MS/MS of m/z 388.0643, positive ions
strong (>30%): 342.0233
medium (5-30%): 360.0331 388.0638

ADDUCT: [M+H]+
NEUTRAL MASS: 387.0559
FORMULA: C14H17N3O6S2
SMILES: CCOC(=O)c1cc(NS(=O)(=O)c2ccc(S(=O)(=O)CC)cc2)[nH]n1
INSTRUMENT: Bruker timsTOF Pro 2
COLLISION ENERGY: 20 eV
CCS: 197.6
